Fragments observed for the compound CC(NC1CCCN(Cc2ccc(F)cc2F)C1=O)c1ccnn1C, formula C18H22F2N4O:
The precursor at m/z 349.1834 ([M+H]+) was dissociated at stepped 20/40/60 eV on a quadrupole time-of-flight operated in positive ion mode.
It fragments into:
ABUNDANT | 241.115 [C12H15F2N2O+],109.077
LESS ABUNDANT | 196.095,127.035 [C7H5F2+]
LOW ABUNDANCE | 242.111,241.162,82.067 [C5H8N+]
Collision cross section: 253.9
